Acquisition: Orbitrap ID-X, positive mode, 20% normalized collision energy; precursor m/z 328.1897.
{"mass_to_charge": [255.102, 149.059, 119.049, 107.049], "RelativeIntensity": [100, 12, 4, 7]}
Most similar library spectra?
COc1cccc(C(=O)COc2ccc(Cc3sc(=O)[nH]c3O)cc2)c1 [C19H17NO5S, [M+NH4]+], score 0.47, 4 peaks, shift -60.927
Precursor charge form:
[M+H]+
Which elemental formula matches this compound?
C20H25NO3
Major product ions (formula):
255.102 C16H15O3+; 149.059 C9H9O2+; 119.049 C8H7O+; 107.049 C7H7O+
Peaks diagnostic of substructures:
107.049 = hydroxybenzyl
Substance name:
N-(tert-butyl)-N-[4-(2,3-dihydro-1,4-benzodioxin-2-ylmethoxy)benzyl]amine
Inferred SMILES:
CC(C)(C)NCc1ccc(OCC2COc3ccccc3O2)cc1
